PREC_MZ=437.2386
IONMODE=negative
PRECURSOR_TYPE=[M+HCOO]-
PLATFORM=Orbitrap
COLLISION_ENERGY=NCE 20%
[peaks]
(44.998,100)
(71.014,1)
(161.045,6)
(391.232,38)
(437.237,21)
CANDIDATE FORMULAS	C21H33FN4S (-1.5 ppm), C19H36O8 (-1.6 ppm), C22H39Cl2F (-2.3 ppm), C18H34F2N4OS (-4.4 ppm); 22 CHNOPSFCl formulas within 5 ppm
FORMULA	C19H36O8
NEUTRAL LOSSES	CH2O2 (formic acid from the adduct) to 391.232
SMILES	CC(O)CCC1C(COC2OC(CO)C(O)C(O)C2O)CC(O)CC1(C)C
NAME	(5-Hydroxy-2-(3-hydroxybutyl)-3,3-dimethylcyclohexyl)methyl beta-D-glucopyranoside
